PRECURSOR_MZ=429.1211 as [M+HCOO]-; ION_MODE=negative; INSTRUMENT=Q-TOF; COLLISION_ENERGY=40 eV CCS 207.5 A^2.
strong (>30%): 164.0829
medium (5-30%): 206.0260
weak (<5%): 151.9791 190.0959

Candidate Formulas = C17H19F3N4OS (-0.7 ppm), C11H24ClF3N4O3S (+5.0 ppm), C16H29ClO4S2 (+8.6 ppm); 138 CHNOPSFCl formulas within 10 ppm
Formula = C17H19F3N4OS
Smiles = O=C(CN1CCCC(c2nc(C(F)(F)F)cs2)C1)NCc1cccnc1
Name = N-[(pyridin-3-yl)methyl]-2-{3-[4-(trifluoromethyl)-1,3-thiazol-2-yl]piperidin-1-yl}acetamide
